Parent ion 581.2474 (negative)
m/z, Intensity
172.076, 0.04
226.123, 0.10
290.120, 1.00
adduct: [2M-H]-
neutral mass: 291.1271
formula: C16H18FNO3
fragments: 290.120 C16H17FNO3-; 226.123 C15H16NO-; 172.076 C11H10NO-
smiles: O=C(O)C1CCN(C(=O)C2(Cc3ccccc3F)CC2)C1
instrument: Bruker timsTOF Pro 2
collision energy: 40 eV
ccs: 235.3
